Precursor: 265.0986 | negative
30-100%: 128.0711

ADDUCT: [M-H]-
FORMULA: C13H15FN2O3
FRAGMENTS: 128.0711 C6H10NO2-
RDBE: 7
GROUPS: carboxylic acid; urea; benzene ring; piperidine; aryl fluoride
SMILES: O=C(O)C1CCCN(C(=O)Nc2ccccc2F)C1
INSTRUMENT: Orbitrap ID-X
COLLISION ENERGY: 15% (normalized)
